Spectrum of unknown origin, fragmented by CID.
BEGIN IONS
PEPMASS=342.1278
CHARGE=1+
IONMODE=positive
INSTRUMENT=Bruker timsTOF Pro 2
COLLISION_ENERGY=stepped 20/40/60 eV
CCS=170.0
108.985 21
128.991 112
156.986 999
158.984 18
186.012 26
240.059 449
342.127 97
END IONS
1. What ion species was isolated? [M+H]+
2. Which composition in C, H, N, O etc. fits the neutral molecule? C17H21ClFNO3
3. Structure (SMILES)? O=C(c1c(F)cccc1Cl)N1CCC(OCC2CCCO2)CC1
